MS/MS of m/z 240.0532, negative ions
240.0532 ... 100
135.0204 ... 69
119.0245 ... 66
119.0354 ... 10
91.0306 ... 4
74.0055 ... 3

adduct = [M-H]-
formula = C11H7N5O2
precursor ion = C11H6N5O2-
smiles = Oc1ncccc1-c1nc(-c2cnccn2)no1
instrument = Bruker timsTOF Pro 2
collision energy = stepped 20/40/60 eV
ccs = 152.6
